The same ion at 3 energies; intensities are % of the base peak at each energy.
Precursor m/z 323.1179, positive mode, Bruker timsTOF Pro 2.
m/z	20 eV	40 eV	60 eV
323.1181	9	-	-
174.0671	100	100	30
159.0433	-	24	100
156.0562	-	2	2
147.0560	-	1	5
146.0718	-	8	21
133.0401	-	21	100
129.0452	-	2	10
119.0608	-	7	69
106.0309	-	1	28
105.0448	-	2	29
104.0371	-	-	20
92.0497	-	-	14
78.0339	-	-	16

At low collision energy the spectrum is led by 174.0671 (C9H8N3O+); at high energy, 133.0401 (C7H5N2O+) takes over.
ADDUCT	[M+H]+
FRAGMENTS	174.0671 C9H8N3O+; 146.0718 C8H8N3+; 133.0401 C7H5N2O+; 119.0608 C7H7N2+; 106.0309 C3H8NOS+; 105.0448 C6H5N2+; 104.0371 C6H4N2+; 92.0497 C6H6N+
FORMULA	C14H18N4O3S
SMILES	CC1CN(C(=O)c2c[nH]cc2-c2cnn(C)c2)CCS1(=O)=O
NAME	(2S)-2-methyl-4-[4-(1-methyl-1H-pyrazol-4-yl)-1H-pyrrole-3-carbonyl]-1lambda6-thiomorpholine-1,1-dione
